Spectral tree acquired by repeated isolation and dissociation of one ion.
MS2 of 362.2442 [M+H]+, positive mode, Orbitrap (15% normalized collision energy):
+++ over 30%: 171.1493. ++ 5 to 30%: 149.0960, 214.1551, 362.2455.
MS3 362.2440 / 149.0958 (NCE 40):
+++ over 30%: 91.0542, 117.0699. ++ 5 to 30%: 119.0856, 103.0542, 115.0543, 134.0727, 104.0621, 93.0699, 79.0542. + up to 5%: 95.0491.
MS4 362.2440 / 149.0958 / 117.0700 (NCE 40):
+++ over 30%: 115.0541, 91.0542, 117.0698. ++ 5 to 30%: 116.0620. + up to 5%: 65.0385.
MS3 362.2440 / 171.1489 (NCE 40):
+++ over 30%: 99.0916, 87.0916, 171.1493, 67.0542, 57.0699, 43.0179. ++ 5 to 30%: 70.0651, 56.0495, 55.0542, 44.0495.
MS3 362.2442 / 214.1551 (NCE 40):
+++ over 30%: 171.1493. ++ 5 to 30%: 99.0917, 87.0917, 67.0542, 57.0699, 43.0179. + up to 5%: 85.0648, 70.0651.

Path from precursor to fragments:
C20H32N3O3+, minus C10H19N3O2 gives C10H13O+, minus CH4O gives C9H9+
C20H32N3O3+, minus C11H13NO2 gives C9H19N2O+
C20H32N3O3+, minus C10H12O gives C10H20N3O2+
Formula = C20H31N3O3
Smiles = COc1ccc(C)cc1C(C)NC(=O)N1CCN(C2CCOCC2)CC1
